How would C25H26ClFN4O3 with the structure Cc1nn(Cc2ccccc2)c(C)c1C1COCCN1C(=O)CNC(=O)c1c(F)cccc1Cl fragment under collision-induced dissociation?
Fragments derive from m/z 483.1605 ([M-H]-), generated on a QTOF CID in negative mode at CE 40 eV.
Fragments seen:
strong (>30%): 136.064 227.120 100.004 128.992
weak (<5%): 142.038 111.019 353.162 175.072
CCS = 211.3
